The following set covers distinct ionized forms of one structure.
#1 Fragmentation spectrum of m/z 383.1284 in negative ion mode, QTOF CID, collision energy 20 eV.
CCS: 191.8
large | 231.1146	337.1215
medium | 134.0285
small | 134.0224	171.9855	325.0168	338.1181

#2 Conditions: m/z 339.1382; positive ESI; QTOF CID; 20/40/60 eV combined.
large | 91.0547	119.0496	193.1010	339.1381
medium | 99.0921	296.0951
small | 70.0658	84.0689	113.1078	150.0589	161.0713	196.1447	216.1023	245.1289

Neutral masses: 338.1302 from 383.1284 as [M+HCOO]-; 338.1309 from 339.1382 as [M+H]+.
Give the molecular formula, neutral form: C16H22N2O4S
Formula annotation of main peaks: from the [M+H]+ precursor, 296.0951 C14H18NO4S+, 150.0589 C5H12NO2S+, 119.0496 C8H7O+, 99.0921 C5H11N2+, 91.0547 C7H7+
Deduced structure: CS(=O)(=O)CCN1CCN(C(=O)C2COc3ccccc32)CC1
Any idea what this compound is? 1-(2,3-dihydro-1-benzofuran-3-carbonyl)-4-(2-methanesulfonylethyl)piperazine
